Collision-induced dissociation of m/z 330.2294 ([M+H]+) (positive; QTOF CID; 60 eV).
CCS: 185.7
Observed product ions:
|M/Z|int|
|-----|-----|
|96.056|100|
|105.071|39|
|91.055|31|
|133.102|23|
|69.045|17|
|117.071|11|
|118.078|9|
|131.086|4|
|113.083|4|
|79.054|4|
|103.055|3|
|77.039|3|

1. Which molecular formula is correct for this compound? C18H27N5O
2. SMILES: CC(C)c1ccc(C(NC(=O)NCc2ncn(C)n2)C(C)C)cc1
3. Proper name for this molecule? 1-{2-methyl-1-[4-(propan-2-yl)phenyl]propyl}-3-[(1-methyl-1H-1,2,4-triazol-3-yl)methyl]urea
